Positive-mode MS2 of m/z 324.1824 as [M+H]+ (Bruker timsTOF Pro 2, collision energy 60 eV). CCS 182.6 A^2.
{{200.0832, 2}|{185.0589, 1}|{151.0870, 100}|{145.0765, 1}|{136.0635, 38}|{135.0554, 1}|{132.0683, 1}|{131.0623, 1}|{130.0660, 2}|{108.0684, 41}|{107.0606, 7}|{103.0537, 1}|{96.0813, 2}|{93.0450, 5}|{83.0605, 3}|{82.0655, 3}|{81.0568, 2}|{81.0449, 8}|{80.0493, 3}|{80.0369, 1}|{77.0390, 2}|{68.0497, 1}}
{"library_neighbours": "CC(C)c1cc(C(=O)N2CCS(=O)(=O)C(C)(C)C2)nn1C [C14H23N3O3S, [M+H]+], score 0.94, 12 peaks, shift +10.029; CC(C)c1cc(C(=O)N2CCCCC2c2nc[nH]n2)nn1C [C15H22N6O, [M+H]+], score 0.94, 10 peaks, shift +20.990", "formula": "C18H21N5O", "smiles": "n1(C)nc(C(=O)Nc2c(C)cnn2-c2ccccc2)cc1C(C)C"}
